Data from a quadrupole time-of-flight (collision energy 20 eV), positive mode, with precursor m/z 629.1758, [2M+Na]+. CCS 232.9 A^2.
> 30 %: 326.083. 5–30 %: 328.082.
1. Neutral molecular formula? C16H17NO3S
2. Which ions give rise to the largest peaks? 326.083 C16H17NNaO3S+
